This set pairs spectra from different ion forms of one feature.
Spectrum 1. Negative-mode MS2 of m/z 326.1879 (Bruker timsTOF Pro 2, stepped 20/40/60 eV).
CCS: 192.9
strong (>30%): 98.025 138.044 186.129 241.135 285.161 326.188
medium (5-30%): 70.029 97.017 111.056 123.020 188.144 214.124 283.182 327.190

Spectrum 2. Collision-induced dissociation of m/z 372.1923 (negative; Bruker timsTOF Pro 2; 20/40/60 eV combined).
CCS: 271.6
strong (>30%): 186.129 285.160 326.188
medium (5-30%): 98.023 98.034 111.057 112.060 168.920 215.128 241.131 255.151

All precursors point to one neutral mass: 327.1952 from 326.1879 as [M-H]-; 327.1941 from 372.1923 as [M+HCOO]-.
Question: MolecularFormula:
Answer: C19H25N3O2
Question: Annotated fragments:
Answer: from the [M-H]- precursor, 285.161 C17H21N2O2-, 188.144 C13H18N-, 186.129 C13H16N-, 138.044 C6H6N2O2-, 111.056 C5H7N2O-
Question: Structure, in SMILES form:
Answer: Cc1noc(C)c1NC(=O)N1CCc2ccc(C(C)(C)C)cc2C1
